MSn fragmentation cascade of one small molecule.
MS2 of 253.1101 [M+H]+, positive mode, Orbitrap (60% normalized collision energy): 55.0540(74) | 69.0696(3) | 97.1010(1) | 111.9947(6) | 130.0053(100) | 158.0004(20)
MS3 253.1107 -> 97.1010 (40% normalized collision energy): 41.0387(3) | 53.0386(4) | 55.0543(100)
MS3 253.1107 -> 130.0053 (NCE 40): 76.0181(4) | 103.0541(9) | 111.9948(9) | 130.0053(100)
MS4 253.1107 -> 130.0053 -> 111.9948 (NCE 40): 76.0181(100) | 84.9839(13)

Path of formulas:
C13H18ClN2O+ -(C6H5ClN2O)-> C7H13+
formula: C13H17ClN2O
smiles: CC(NC(=O)c1ncccc1Cl)C1CCCC1
